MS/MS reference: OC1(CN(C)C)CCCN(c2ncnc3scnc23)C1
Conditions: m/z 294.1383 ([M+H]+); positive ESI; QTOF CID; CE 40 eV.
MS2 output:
77.0394 [5] 79.0547 [6] 153.0233 [18] 165.0236 [3] 179.0386 [3] 203.0386 [6] 216.0471 [3] 231.0704 [100]
